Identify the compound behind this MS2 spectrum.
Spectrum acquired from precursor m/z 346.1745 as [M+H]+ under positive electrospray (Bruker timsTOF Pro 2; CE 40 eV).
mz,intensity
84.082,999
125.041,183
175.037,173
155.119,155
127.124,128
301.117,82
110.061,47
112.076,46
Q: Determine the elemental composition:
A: C16H22F3N3O2
Q: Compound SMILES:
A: c1(F)cc(CNC(=O)N2CCCC(N(C)C)C2)ccc1OC(F)F
